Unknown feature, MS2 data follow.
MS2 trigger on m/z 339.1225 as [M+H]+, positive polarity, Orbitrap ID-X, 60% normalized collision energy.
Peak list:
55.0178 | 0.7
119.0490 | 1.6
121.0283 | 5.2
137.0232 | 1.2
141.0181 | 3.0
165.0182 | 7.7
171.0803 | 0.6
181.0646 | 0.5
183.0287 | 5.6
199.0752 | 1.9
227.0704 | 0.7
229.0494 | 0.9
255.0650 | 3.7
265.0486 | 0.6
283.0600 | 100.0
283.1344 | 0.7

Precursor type [M+H]+; M(neutral) = 339.1225 - 1.0073 = 338.1152 Da.
Candidates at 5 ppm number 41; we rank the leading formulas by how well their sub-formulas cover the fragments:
C18H20F2O2S 0.0 ppm, 99%
C20H18O5 -0.6 ppm, 99%
C9H22F3N4O2PS -0.3 ppm, 94%
C10H16F2N6O5 +0.6 ppm, 94%
C11H20FN4O5P -0.9 ppm, 93%
Tied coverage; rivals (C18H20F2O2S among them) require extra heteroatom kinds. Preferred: C20H18O5, -0.6 ppm, RDBE 12.
Given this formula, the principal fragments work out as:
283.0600 C16H11O5+, loss of C4H8
255.0650 C15H11O4+, loss of C5H8O
Fragment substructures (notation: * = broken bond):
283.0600 *Cc1c(O*)cc2occ(-c3ccc(O)cc3)c(=O)c2c1O
255.0650 *c1cc2occ(-c3ccc(O)cc3)c(=O)c2c(O)c1*
Here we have Dihydroalpinumisoflavone, C20H18O5, whose SMILES is CC1(C)CCc2c(cc3occ(-c4ccc(O)cc4)c(=O)c3c2O)O1.
Origin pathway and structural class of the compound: Shikimates and Phenylpropanoids > Isoflavonoids > Isoflavones
Family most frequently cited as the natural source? Fabaceae
